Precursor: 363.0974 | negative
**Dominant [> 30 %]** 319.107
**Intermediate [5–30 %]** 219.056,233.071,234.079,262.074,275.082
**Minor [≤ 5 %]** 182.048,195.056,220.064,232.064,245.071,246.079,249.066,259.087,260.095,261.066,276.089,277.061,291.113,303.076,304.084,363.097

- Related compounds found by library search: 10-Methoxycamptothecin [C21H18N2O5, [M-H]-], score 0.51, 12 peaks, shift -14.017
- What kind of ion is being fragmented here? [M-H]-
- Give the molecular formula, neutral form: C20H16N2O5
- The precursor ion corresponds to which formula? C20H15N2O5-
- Any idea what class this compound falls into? Alkaloids and derivatives / Camptothecins
- Which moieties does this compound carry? lactone; phenol; alcohol; benzene ring; pyridine
- Connectivity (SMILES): CCC1(O)C(=O)OCc2c1cc1n(c2=O)Cc2cc3c(O)cccc3nc2-1
- Name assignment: 10-Hydroxycamptothecin
- Instrument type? Orbitrap ID-X, MSn scans merged into one pseudo-MS2
- CE: NCE 15/20/40/60 merged
